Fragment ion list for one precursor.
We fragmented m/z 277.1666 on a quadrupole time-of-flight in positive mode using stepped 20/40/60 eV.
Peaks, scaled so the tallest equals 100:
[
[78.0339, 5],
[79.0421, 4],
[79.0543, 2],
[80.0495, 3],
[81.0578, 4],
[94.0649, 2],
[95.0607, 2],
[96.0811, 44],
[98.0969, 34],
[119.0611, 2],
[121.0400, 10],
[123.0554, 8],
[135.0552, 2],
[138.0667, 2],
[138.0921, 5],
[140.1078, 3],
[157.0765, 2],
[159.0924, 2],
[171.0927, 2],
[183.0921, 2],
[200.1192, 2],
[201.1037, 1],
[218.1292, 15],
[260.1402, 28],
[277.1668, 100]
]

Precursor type [M+H]+; M(neutral) = 277.1666 - 1.0073 = 276.1593 Da.
Only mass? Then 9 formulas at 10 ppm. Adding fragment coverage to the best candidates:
C11H21FN4O3 -1.6 ppm, 56%
C14H20N4O2 +2.5 ppm, 95%
C12H25N2O3P -3.5 ppm, 54%
C9H21ClN8 +5.6 ppm, 51%
C11H24N4O2S -9.7 ppm, 54%
With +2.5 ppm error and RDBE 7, C14H20N4O2 fits the fragments better than the alternatives.
Formulas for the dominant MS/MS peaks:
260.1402 C14H18N3O2+, loss of ammonia (H3N)
218.1292 C12H16N3O+, loss of C2H5NO
123.0554 C6H7N2O+, loss of C8H14N2O
121.0400 C6H5N2O+, loss of C8H16N2O
98.0969 C6H12N+, loss of C8H9N3O2
96.0811 C6H10N+, loss of C8H11N3O2
78.0339 C5H4N+, loss of C9H17N3O2
Confirmed: CC(=O)N1CCC(CNc2ccncc2C(N)=O)CC1 (C14H20N4O2).
